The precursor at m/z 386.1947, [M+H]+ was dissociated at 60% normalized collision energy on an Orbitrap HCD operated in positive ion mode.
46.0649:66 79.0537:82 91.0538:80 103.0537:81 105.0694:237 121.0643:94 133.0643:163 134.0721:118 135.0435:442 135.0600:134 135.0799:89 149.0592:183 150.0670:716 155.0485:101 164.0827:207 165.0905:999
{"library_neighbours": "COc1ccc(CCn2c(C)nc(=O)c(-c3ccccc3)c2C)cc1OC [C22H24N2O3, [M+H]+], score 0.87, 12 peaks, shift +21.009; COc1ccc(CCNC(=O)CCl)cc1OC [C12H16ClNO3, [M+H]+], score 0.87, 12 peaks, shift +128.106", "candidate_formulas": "C17H36ClNO2S2 (-0.5 ppm), C12H29Cl2N9O (+0.5 ppm), C12H25F2N7O5 (-2.9 ppm), C17H31Cl2F2N3 (+2.9 ppm), C22H27NO5 (-3.9 ppm); 31 CHNOPSFCl formulas within 5 ppm", "formula": "C22H27NO5", "precursor_ion": "C22H28NO5+", "fragments": "165.0905 C10H13O2+; 164.0827 C10H12O2+; 150.0670 C9H10O2+; 149.0592 C9H9O2+; 135.0435 C8H7O2+; 134.0721 C9H10O+; 133.0643 C9H9O+; 105.0694 C8H9+"}
